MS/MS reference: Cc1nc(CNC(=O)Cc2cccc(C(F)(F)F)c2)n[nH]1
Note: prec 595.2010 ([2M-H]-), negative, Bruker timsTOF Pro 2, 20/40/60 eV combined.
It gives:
<mz_array>111.068 137.046 159.043 297.097</mz_array>
<intensity_array>54 3 2 100</intensity_array>
<ion>"" "C5H5N4O-" "C8H6F3-" "C13H12F3N4O-"</ion>
